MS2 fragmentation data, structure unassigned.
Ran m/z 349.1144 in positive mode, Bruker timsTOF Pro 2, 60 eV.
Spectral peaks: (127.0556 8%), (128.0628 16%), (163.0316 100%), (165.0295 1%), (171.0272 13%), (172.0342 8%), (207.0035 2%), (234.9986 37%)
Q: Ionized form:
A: [M+H]+
Q: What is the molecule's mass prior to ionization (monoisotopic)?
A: 348.1063
Q: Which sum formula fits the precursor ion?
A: C18H22ClN2OS+
Q: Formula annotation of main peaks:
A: 234.9986 C12H8ClOS+, 172.0342 C11H8S+, 171.0272 C11H7S+
Q: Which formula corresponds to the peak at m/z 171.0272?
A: C11H7S+
Q: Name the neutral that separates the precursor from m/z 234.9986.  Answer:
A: C6H14N2
Q: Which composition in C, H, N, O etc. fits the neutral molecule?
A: C18H21ClN2OS
Q: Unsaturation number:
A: 9
Q: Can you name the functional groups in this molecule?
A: amide; secondary amine; benzene ring; pyrrolidine; thiophene; aryl chloride
Q: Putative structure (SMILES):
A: CNCC1CCN(C(=O)c2cc(C)c(-c3cccc(Cl)c3)s2)C1
